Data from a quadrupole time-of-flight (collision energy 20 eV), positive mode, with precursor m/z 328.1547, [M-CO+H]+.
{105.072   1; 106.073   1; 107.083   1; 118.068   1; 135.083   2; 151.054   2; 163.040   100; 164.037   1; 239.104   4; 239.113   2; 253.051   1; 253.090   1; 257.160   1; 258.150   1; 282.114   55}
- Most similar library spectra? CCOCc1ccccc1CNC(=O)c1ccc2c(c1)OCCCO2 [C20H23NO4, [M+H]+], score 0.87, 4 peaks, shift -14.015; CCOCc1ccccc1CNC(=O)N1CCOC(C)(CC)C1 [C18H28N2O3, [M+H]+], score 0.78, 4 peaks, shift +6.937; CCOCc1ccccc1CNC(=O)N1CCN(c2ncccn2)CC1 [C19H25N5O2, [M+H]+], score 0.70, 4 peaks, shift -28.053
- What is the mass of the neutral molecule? 355.1420
- Which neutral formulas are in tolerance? C20H21NO5 (+1.0 ppm), C14H27Cl2N3O3 (-1.7 ppm), C13H24ClF2N5S (+4.0 ppm), C15H21F4NO4 (+4.7 ppm), C8H18F5N7O3 (+9.0 ppm); 64 CHNOPSFCl formulas within 10 ppm
- What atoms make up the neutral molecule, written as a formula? C20H21NO5
- Annotate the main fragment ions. 282.114 C17H16NO3+, 163.040 C9H7O3+
- Moieties: ester; amide; benzene ring; morpholine
- Please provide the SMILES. c1ccccc1COc1ccccc1C(=O)OCC(=O)N1CCOCC1
